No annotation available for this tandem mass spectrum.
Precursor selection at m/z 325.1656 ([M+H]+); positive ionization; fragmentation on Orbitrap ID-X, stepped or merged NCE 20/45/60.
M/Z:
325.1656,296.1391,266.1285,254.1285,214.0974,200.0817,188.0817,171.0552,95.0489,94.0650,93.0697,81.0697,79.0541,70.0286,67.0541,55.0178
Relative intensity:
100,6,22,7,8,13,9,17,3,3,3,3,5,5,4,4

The [M+H]+ assignment implies a neutral mass of 325.1656 - 1.0073 = 324.1583 Da.
Within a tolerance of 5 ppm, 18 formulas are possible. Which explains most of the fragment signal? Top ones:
C18H20N4O2 -0.9 ppm, 100%
C9H22FN8O2P -1.3 ppm, 100%
C13H21ClN8 +1.7 ppm, 84%
C11H17FN10O +3.8 ppm, 94%
Result: C18H20N4O2 (-0.9 ppm, RDBE 11). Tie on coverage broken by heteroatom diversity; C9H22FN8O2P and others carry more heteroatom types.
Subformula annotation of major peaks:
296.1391 C17H18N3O2+, loss of CH3N
266.1285 C16H16N3O+, loss of C2H5NO
254.1285 C15H16N3O+, loss of C3H5NO
214.0974 C12H12N3O+, loss of C6H9NO
200.0817 C11H10N3O+, loss of C7H11NO
188.0817 C10H10N3O+, loss of C8H11NO
171.0552 C10H7N2O+, loss of C8H14N2O
Structural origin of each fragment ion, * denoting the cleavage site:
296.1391 *C(=O)CC1(*)CCCN(c2nccc(Oc3ccccc3)n2)C1
254.1285 *C1(*)CCCN(c2nccc(Oc3ccccc3)n2)C1
188.0817 *N(*)c1nccc(Oc2ccccc2)n1
171.0552 *c1nccc(Oc2ccccc2)n1
So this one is 7-(4-phenoxypyrimidin-2-yl)-2,7-diazaspiro[4.5]decan-3-one, C18H20N4O2, with SMILES O=C1CC2(CCCN(c3nccc(Oc4ccccc4)n3)C2)CN1.
